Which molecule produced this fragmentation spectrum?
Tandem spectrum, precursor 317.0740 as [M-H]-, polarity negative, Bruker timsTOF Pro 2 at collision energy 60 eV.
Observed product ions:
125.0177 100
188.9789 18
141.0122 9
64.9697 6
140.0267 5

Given [M-H]-, one obtains M = 317.0740 + 1.0073 = 318.0813 Da.
Formula: C13H19ClN2O3S, +2.5 ppm, RDBE 5 (one of 75 candidates at 10 ppm).
Can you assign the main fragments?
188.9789 C7H6ClO2S-, loss of C6H12N2O
64.9697 HO2S-, loss of C13H17ClN2O
The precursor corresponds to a C13H19ClN2O3S species with structure Cc1cc(S(=O)(=O)NCCN2CCOCC2)ccc1Cl.
